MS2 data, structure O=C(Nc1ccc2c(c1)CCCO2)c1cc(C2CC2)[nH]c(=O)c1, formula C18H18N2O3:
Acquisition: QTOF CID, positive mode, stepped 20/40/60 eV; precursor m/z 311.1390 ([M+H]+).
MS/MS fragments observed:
'79.055': 0.043 "C6H7+"
'91.055': 0.044 "C7H7+"
'106.066': 0.074 "C7H8N+"
'134.061': 0.123 "C8H8NO+"
'135.068': 0.173 "C8H9NO+"
'149.084': 0.042 "C9H11NO+"
'162.055': 0.083 "C9H8NO2+"
'311.140': 1.000 "C18H19N2O3+"
